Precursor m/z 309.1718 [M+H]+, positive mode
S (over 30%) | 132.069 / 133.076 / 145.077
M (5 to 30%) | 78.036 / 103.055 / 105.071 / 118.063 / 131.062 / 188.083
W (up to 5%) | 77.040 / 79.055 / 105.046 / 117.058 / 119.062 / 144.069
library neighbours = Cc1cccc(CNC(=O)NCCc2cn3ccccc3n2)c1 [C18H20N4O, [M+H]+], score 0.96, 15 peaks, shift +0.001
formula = C18H20N4O
smiles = CC(NC(=O)NCCc1cn2ccccc2n1)c1ccccc1
name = 3-(2-{imidazo[1,2-a]pyridin-2-yl}ethyl)-1-(1-phenylethyl)urea
instrument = Bruker timsTOF Pro 2
collision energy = 60 eV
ccs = 174.6
